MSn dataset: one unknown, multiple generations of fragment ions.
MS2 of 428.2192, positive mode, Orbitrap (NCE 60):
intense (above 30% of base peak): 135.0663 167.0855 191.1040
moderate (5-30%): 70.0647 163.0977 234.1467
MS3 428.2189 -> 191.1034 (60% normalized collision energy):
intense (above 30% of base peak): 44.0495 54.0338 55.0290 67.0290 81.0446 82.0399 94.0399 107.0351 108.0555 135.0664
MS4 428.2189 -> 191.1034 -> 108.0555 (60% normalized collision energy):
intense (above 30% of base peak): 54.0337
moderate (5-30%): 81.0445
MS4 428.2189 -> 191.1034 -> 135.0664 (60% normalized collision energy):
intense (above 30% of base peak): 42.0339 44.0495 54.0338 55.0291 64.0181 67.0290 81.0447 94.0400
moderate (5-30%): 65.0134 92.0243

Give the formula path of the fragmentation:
C24H26N7O+ -(C16H15NO)-> C8H11N6+ -(C2H4N2)-> C6H7N4+
Q: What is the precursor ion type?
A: [M+H]+
Q: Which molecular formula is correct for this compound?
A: C24H25N7O
Q: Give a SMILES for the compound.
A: CCn1nnc2c(N3CCN(C(=O)Cc4ccc(-c5ccccc5)cc4)CC3)ncnc21
